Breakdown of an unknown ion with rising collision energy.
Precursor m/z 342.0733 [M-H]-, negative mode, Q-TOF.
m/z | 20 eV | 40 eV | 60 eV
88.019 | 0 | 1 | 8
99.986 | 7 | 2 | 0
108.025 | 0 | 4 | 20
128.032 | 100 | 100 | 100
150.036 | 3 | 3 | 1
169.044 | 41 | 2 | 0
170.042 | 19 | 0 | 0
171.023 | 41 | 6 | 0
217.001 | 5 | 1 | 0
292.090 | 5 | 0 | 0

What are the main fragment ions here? 171.023 C6H7N2O2S-; 170.042 C8H6F2NO-; 169.044 C7H9N2OS-; 128.032 C6H4F2N-; 108.025 C6H3FN-
Proposed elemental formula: C14H15F2N3O3S
Structure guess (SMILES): CC(C)c1noc(CS(=O)CC(=O)Nc2cc(F)ccc2F)n1
